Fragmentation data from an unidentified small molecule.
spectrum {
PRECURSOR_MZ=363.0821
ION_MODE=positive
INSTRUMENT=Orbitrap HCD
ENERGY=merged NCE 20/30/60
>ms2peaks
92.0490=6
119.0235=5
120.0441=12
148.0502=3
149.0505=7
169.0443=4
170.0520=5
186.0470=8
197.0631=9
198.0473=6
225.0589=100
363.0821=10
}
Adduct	[M+H]+
Formula	C17H13ClF2N4O
Smiles	O=C(c1ccc2nnc(C(F)F)n2c1)N1CCC1c1ccc(Cl)cc1
